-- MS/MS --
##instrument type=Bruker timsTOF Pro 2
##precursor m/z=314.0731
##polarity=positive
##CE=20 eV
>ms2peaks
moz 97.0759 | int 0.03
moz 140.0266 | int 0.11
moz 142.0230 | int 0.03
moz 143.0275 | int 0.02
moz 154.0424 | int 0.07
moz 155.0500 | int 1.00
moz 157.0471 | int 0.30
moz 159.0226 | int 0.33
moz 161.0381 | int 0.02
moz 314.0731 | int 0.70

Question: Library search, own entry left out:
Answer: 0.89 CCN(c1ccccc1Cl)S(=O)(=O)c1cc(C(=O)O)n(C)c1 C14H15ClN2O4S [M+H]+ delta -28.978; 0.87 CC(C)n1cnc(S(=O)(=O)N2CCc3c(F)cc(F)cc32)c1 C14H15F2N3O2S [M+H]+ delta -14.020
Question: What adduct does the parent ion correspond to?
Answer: [M+H]+
Question: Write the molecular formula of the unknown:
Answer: C13H16ClN3O2S
Question: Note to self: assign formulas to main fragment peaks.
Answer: 154.0424 C8H9ClN+; 140.0266 C7H7ClN+
Question: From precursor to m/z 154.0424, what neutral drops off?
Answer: C5H8N2O2S
Question: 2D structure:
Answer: CCN(c1ccccc1Cl)S(=O)(=O)c1cn(C)c(C)n1
